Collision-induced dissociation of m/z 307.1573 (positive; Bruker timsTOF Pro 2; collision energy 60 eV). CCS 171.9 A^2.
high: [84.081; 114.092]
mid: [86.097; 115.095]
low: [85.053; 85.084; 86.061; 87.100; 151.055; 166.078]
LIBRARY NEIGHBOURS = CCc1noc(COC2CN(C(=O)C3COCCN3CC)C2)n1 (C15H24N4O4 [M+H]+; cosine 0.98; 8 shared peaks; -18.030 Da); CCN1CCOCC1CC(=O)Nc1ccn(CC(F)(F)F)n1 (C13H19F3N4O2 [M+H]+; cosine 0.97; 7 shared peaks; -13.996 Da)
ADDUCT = [M+H]+
CANDIDATE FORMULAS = C14H26O5S (-0.2 ppm), C15H19FN4O2 (+2.7 ppm), C10H17F3N8 (-9.2 ppm); 26 CHNOPSFCl formulas within 10 ppm
FORMULA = C15H19FN4O2
SMILES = CCN1CCOCC1C(=O)Nc1nc2cc(F)ccc2n1C
